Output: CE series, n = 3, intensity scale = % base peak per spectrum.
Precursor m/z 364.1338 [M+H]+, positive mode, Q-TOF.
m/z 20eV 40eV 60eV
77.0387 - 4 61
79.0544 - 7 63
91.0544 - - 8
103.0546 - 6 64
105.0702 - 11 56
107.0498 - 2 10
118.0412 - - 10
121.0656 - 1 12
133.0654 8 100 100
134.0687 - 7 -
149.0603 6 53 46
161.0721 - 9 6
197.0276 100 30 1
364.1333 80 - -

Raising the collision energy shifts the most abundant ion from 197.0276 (C9H9O3S+) to 133.0654 (C9H9O+).
formula: C17H21N3O4S
smiles: CC1Cc2cc(S(=O)(=O)Nc3nnc(CC4CCCC4)o3)ccc2O1
